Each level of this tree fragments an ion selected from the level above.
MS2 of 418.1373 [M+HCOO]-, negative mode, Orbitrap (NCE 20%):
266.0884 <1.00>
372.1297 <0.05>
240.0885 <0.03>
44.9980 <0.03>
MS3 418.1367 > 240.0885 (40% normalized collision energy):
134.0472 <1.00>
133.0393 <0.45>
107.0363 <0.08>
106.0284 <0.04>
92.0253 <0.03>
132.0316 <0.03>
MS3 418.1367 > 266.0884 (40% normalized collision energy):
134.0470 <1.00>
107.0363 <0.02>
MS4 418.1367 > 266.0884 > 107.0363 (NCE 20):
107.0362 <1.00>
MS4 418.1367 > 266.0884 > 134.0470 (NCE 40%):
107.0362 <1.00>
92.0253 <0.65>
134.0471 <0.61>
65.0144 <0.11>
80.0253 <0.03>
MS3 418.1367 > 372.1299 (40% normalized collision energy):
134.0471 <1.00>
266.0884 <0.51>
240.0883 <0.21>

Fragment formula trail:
C18H20N5O7- -(C6H10O6)-> C12H10N5O-
C18H20N5O7- -(C8H8O3)-> C10H12N5O4- -(C5H8O4)-> C5H4N5-
C18H20N5O7- -(CH2O2)-> C17H18N5O5-
formula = C17H19N5O5
smiles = OCC1OC(n2cnc3c(NCc4ccc(O)cc4)ncnc32)C(O)C1O
name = N6-(4-Hydroxybenzyl)-adenosine
